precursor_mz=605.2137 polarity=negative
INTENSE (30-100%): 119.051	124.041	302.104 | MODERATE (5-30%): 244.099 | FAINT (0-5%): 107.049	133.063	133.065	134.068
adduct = [2M-H]-
neutral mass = 303.1107
formula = C16H17NO5
fragments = 302.104 C16H16NO5-, 124.041 C6H6NO2-, 119.051 C8H7O-
smiles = Cc1cc(C(=O)NC(C)c2ccc(OCC(=O)O)cc2)co1
instrument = Bruker timsTOF Pro 2
collision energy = 40 eV
ccs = 234.2
